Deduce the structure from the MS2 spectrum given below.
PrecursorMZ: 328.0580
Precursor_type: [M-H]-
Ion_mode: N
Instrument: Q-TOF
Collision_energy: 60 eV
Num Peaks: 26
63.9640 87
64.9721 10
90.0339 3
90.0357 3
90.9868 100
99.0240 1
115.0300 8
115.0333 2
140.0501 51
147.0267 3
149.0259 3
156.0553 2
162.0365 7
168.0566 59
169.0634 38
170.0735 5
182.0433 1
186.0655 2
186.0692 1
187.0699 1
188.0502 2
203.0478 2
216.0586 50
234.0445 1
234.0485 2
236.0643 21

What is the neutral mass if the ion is [M-H]-? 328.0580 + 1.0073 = 329.0653 Da.
Mass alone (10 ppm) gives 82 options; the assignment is C13H13F2N3O3S, error +2.2 ppm, RDBE 8.
Formulas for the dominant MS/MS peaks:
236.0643 C11H8F2N3O-, loss of C2H4O2S
168.0566 C10H6N3-, loss of C3H6F2O3S
90.9868 C2H3O2S-, loss of C11H9F2N3O
64.9721 HO2S-, loss of C13H11F2N3O
63.9640 O2S-, loss of C13H12F2N3O
The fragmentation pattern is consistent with O=S1(=O)CCc2nnc(-c3cccc(OC(F)F)c3)n2CC1, formula C13H13F2N3O3S.
